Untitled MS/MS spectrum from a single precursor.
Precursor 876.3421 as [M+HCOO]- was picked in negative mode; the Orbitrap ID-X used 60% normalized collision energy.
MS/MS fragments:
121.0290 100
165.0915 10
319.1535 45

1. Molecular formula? C45H53NO14
2. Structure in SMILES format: CC=C(C)C(=O)NC(c1ccccc1)C(O)C(=O)OC1CC2(O)C(OC(=O)c3ccccc3)C3C4(OC(C)=O)COC4CC(O)C3(C)C(=O)C(OC(C)=O)C(=C1C)C2(C)C
3. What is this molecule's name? Cephalomannine
